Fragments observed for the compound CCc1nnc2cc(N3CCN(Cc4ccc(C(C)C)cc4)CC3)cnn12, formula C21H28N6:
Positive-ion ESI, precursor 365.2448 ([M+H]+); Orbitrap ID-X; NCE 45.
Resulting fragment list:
365.245 11 C21H29N6+
190.109 5 C9H12N5+
133.101 100 C10H13+
131.086 2 C10H11+
105.070 26 C8H9+
91.054 4 C7H7+
